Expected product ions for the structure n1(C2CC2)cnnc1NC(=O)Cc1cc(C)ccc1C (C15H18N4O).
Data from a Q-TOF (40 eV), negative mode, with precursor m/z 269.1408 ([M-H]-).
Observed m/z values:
**> 30 %** 83.0368, 119.0858, 145.0650, 187.0878
**5–30 %** 109.0157, 123.0672
**≤ 5 %** 82.0284, 130.0406, 130.0451
